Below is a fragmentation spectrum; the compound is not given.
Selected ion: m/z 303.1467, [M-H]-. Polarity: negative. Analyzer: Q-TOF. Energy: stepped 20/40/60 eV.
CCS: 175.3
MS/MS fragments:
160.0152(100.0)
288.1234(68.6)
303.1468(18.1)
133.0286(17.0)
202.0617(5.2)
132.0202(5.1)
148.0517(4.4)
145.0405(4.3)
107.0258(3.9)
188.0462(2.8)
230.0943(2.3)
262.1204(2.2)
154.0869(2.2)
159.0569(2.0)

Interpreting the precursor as [M-H]- gives M = 303.1467 + 1.0073, i.e. 304.1540 Da.
My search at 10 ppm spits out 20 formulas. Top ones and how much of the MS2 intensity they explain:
C15H20N4O3 +1.4 ppm, 94%
C12H24ClF3N2O +3.5 ppm, 82%
C11H24F3N2O2P +4.0 ppm, 88%
C10H21ClN8O +4.2 ppm, 85%
Fragment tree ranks C15H20N4O3 first (+1.4 ppm, RDBE 8).
Fragment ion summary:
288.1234 C14H16N4O3-, loss of a methyl radical (CH3)
202.0617 C10H8N3O2-, loss of C5H11NO
160.0152 C7H2N3O2-, loss of C8H17NO
148.0517 C7H6N3O-, loss of C8H13NO2
132.0202 C6H2N3O-, loss of C9H17NO2
107.0258 C5H3N2O-, loss of C10H16N2O2
Cleavage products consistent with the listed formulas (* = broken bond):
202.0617 *CCC(=O)Nc1cnc2onc(C)c2c1
160.0152 *C(=O)Nc1cnc2onc(*)c2c1
148.0517 *Nc1cnc2onc(C)c2c1
132.0202 *Nc1cnc2onc(*)c2c1
Conclusion: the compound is Cc1noc2ncc(NC(=O)CCCC(=O)NC(C)C)cc12, formula C15H20N4O3.
